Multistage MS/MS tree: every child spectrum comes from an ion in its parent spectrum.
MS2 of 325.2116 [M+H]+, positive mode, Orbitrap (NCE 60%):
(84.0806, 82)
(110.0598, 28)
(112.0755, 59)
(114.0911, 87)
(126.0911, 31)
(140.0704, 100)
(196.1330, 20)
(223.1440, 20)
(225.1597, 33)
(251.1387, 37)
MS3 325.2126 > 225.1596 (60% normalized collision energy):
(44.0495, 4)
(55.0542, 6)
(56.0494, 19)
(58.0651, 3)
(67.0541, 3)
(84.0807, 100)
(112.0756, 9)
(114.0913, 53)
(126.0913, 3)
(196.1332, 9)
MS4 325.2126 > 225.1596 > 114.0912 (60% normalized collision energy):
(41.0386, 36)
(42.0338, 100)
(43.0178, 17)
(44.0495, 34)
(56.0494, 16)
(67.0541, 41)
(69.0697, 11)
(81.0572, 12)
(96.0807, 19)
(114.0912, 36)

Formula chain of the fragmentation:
C17H29N2O4+ -(C5H8O2)-> C12H21N2O2+ -(C6H9NO)-> C6H12NO+
{"formula": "C17H28N2O4", "smiles": "CC(C)(C)OC(=O)N1CCCC(C(=O)N2CC3COCC3C2)C1"}
